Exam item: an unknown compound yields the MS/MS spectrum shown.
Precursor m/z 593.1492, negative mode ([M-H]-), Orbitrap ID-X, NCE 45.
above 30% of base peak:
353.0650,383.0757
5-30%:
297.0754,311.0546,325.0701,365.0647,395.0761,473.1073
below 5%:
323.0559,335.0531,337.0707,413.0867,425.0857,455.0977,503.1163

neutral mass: 594.1585
fragments: 473.1073 C23H21O11-, 395.0761 C21H15O8-, 383.0757 C20H15O8-, 365.0647 C20H13O7-, 353.0650 C19H13O7-, 325.0701 C18H13O6-, 311.0546 C17H11O6-, 297.0754 C17H13O5-
formula: C27H30O15
class: Phenylpropanoids and polyketides > Flavonoids > Flavonoid glycosides
np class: Shikimates and Phenylpropanoids; Flavonoids; Flavones
smiles: O=c1cc(-c2ccc(O)cc2)oc2c(C3OC(CO)C(O)C(O)C3O)c(O)c(C3OC(CO)C(O)C(O)C3O)c(O)c12
name: Vicenin 2
reported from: Passiflora incarnata, Citrus reticulata, Citrus deliciosa, Vicia faba, among others
